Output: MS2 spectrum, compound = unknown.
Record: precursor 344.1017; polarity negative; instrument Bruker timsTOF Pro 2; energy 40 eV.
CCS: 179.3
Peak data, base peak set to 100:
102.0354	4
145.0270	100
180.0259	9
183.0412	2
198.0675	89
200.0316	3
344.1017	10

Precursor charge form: [M-H]-. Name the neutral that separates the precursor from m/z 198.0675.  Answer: C7H5F3. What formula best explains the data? C18H14F3N3O. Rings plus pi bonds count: 12. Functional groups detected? amide; benzene ring; pyrazole; trifluoromethyl. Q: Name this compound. N-(3-methyl-5-phenyl-1H-pyrazol-4-yl)-3-(trifluoromethyl)benzamide. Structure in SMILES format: Cc1n[nH]c(-c2ccccc2)c1NC(=O)c1cccc(C(F)(F)F)c1.
